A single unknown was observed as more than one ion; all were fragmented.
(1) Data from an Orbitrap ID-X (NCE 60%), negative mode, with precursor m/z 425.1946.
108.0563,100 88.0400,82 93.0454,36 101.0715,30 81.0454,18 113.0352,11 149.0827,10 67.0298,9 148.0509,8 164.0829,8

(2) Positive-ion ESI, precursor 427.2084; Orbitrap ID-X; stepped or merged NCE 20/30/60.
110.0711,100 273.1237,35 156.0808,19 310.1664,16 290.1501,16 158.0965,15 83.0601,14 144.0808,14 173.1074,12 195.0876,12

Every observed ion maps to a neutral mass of 426.2019 from 425.1946 as [M-H]-; 426.2011 from 427.2084 as [M+H]+.
1. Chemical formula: C21H26N6O4
2. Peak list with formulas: from the [M+H]+ precursor, 310.1664 C17H20N5O+, 290.1501 C15H20N3O3+, 273.1237 C15H17N2O3+, 156.0808 C11H10N+, 110.0711 C5H8N3+
3. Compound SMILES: Cc1[nH]c2ccccc2c1CC(NC(=O)C(N)Cc1cnc[nH]1)C(=O)NC(C)C(=O)O
4. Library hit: His-[D-2-ME-Trp]-Ala
